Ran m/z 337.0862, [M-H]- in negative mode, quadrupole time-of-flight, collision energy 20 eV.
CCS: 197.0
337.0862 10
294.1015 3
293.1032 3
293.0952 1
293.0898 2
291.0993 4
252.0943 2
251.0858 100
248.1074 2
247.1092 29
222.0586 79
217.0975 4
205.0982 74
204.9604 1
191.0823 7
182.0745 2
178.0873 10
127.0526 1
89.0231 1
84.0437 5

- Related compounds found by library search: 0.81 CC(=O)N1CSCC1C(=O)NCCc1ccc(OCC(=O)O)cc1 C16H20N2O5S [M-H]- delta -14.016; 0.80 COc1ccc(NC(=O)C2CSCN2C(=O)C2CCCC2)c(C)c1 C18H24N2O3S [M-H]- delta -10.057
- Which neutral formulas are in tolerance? C15H18N2O5S (-0.5 ppm), C9H17F3N2O8 (-0.7 ppm), C12H22ClF3O3S (+1.3 ppm), C10H19ClN6O3S (+2.0 ppm), C17H20FO2PS (+8.6 ppm); 96 CHNOPSFCl formulas within 10 ppm
- Composition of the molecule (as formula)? C15H18N2O5S
- Determine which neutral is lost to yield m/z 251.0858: C3H2O3
- Unsaturation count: 8
- Annotated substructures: carboxylic acid; amide; methoxy; thioether; benzene ring
- Structure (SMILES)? COc1ccc(CNC(=O)C2CSCN2C(C)=O)cc1C(=O)O
